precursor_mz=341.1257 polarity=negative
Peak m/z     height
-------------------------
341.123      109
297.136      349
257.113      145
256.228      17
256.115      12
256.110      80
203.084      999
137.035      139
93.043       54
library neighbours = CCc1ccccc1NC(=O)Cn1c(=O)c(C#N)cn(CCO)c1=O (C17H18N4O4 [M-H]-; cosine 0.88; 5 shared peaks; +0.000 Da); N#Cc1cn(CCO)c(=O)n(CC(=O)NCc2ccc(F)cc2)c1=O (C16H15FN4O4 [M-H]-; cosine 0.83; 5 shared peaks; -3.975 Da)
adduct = [M-H]-
formula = C17H18N4O4
smiles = Cc1ccc(NC(=O)Cn2c(=O)c(C#N)cn(CCO)c2=O)c(C)c1
instrument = Bruker timsTOF Pro 2
collision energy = 20 eV
ccs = 187.8
